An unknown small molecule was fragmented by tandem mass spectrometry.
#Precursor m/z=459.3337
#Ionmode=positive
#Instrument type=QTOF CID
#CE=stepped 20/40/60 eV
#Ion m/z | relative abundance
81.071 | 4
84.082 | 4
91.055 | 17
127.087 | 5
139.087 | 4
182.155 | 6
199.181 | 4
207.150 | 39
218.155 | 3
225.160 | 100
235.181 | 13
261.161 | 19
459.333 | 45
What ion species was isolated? [M+H]+
What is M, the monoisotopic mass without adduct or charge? 458.3257
Ion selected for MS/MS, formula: C26H43N4O3+
Key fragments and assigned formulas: 261.161 C15H21N2O2+, 235.181 C14H23N2O+, 225.160 C12H21N2O2+, 207.150 C12H19N2O+, 91.055 C7H7+
Which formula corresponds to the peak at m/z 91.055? C7H7+
To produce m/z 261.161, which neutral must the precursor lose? C11H22N2O
Which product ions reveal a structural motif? 91.055 = benzyl/tropylium, 84.082 = tetrahydropyridinium (piperidine type)
From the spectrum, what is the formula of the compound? C26H42N4O3
Sum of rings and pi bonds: 8
Substructure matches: alcohol; tertiary amine; urea; benzene ring; piperidine; morpholine
What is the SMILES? CCC(NC(=O)NC1CCN(C2CCCCC2O)CC1)C1CN(Cc2ccccc2)CCO1
